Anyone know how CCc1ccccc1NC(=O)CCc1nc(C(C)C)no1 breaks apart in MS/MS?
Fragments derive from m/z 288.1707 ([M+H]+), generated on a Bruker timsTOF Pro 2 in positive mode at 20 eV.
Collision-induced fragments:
ABUNDANT [over 30%]:
125.035; 167.082
LESS ABUNDANT [5 to 30%]:
122.097; 204.102; 270.161; 288.171
LOW ABUNDANCE [up to 5%]:
100.040; 228.114
CCS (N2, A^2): 171.9
